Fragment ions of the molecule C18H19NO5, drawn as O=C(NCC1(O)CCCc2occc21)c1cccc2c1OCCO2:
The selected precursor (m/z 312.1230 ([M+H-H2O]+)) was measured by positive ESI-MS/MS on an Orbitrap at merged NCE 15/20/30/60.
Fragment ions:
Large [> 30 %]: 163.0388 [C9H7O3+] / 312.1227 [C18H18NO4+] | Medium [5–30 %]: 107.0123 [C6H3O2+] / 107.0487 [C7H7O+] / 79.0538 [C6H7+] | Small [≤ 5 %]: 121.0280 [C7H5O2+] / 135.0437 [C8H7O2+]
